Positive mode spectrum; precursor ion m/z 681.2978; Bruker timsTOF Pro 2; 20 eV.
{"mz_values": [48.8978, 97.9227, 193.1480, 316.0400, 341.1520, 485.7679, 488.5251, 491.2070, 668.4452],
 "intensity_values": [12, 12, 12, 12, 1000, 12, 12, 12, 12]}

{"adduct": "[2M+H]+", "formula": "C16H24N2O4S"}
